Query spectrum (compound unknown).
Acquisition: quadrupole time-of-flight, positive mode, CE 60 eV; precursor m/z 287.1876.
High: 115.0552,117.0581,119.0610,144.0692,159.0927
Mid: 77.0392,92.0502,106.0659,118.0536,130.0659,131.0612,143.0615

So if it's [M+H]+, the molecule itself is 287.1876 - 1.0073 = 286.1803 Da.
Candidates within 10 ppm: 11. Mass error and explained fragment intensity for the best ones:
C13H23FN4O2 -0.6 ppm, 24%
C14H27N2O2P -2.4 ppm, 24%
C16H22N4O +3.4 ppm, 100%
C13H26N4OS -8.4 ppm, 13%
C9H19FN10 +8.8 ppm, 81%
The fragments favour C16H22N4O (+3.4 ppm; RDBE 8).
Consistent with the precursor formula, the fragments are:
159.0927 C10H11N2+, loss of C6H12N2O
144.0692 C9H8N2+, loss of C7H15N2O
143.0615 C9H7N2+, loss of C7H16N2O
131.0612 C8H7N2+, loss of C8H16N2O
130.0659 C9H8N+, loss of C7H15N3O
119.0610 C7H7N2+, loss of C9H16N2O
118.0536 C7H6N2+, loss of C9H17N2O
92.0502 C6H6N+, loss of C10H17N3O
77.0392 C6H5+, loss of C10H18N4O; phenyl
Fragment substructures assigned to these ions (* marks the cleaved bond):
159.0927 *CCc1nn(C)c2ccccc12
144.0692 *Cc1nn(C)c2ccccc12
143.0615 *Cc1nn(C)c2ccccc12
131.0612 *c1nn(C)c2ccccc12
Identified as C1CCC(NC(=O)NCCc2nn(C)c3ccccc23)C1 (molecular formula C16H22N4O).
